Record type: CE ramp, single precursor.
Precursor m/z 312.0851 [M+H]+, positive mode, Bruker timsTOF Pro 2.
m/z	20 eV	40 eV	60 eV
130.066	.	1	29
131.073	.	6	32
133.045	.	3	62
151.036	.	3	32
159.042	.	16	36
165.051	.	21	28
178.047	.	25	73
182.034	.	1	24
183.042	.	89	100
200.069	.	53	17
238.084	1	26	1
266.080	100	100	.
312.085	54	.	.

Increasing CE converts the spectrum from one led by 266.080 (C14H11F3NO+) to one led by 183.042 (C10H6F3+).
Give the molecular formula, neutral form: C15H12F3NO3. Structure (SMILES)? O=C(O)C1(C(=O)NCC#Cc2ccc(C(F)(F)F)cc2)CC1. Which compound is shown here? 1-({3-[4-(trifluoromethyl)phenyl]prop-2-yn-1-yl}carbamoyl)cyclopropane-1-carboxylic acid.
